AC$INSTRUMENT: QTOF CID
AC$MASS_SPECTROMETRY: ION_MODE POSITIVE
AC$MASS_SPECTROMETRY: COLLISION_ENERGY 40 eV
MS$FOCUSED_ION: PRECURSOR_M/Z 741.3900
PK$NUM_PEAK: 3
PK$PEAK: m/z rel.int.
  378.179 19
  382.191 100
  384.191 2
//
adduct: [2M+Na]+
formula: C20H26FN3O2
